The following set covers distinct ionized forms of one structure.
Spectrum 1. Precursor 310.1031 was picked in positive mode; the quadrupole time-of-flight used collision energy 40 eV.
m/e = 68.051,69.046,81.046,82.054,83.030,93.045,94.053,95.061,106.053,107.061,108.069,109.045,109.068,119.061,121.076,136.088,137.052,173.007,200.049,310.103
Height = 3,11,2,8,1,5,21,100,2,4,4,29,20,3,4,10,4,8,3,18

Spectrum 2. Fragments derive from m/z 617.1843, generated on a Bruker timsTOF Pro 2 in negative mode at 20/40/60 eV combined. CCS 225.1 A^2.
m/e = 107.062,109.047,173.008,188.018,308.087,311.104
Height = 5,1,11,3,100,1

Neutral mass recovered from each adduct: 309.0958 from 310.1031 as [M+H]+; 309.0958 from 617.1843 as [2M-H]-.
1. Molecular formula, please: C14H16FN3O2S
2. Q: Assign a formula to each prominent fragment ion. from the [M+H]+ precursor, 173.007 C7H6FO2S+, 109.045 C7H6F+, 95.061 C5H7N2+, 94.053 C5H6N2+, 69.046 C3H5N2+
3. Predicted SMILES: c1(C2CCN(S(=O)(=O)c3ccc(F)c(C)c3)C2)ncc[nH]1
